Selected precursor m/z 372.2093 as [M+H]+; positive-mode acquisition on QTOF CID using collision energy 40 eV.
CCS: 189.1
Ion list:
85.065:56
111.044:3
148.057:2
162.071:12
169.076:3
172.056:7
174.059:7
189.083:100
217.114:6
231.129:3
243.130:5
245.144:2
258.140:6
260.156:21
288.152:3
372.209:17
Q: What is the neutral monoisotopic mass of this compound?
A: 371.2009
Q: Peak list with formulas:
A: 260.156 C15H19FN3+, 189.083 C11H10FN2+, 174.059 C10H7FN2+, 172.056 C11H7FN+, 85.065 C5H9O+
Q: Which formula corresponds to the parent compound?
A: C21H26FN3O2
Q: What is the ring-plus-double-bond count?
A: 10
Q: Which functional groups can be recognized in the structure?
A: amide; benzene ring; pyrazole; aryl fluoride
Q: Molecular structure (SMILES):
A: CC1CCOC1C(=O)N1Cc2cnn(-c3ccc(F)cc3)c2CC(C)(C)C1
